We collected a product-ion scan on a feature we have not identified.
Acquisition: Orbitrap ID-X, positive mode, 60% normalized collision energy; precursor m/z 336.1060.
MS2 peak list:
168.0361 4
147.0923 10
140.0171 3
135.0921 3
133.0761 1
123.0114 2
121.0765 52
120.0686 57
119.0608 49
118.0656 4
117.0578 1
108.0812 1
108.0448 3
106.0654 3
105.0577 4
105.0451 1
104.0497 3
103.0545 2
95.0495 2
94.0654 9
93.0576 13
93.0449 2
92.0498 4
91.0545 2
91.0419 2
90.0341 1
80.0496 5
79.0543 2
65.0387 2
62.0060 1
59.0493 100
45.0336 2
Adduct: [M+H]+
Formula: C12H21N3O4S2
Groups: methoxy, aniline nitrogen, sulfonamide, benzene ring
Smiles: CN(C)S(=O)(=NC)c1ccc(NS(=O)(=O)CCOC)cc1
